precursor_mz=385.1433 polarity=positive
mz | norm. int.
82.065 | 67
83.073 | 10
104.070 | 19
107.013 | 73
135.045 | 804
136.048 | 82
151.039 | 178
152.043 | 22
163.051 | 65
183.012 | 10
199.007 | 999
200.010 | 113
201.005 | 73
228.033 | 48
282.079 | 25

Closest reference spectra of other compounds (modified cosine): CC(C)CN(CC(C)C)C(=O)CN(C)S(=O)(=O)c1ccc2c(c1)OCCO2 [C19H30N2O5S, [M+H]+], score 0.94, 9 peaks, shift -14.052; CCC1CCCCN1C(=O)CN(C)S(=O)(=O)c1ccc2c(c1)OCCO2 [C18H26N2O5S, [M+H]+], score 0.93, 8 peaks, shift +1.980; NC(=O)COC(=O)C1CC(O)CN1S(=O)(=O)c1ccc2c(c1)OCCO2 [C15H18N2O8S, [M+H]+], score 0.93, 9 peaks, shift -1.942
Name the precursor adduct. [M+H]+
Formula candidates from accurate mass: C10H24N8O4S2 (-0.4 ppm), C17H24N2O6S (+1.3 ppm), C11H25N6O5PS (+4.0 ppm), C16H27F2O4PS (+6.4 ppm), C17H21FN2O7 (+7.1 ppm); 128 CHNOPSFCl formulas within 10 ppm
So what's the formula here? C17H24N2O6S
What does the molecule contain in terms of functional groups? carboxylic acid; tertiary amine; sulfonamide; benzene ring; piperidine
Proposed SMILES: CCN(CC(=O)O)C1CCN(S(=O)(=O)c2ccc3c(c2)OCCO3)CC1
Instrument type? Bruker timsTOF Pro 2
Collision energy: 40 eV
CCS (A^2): 188.8
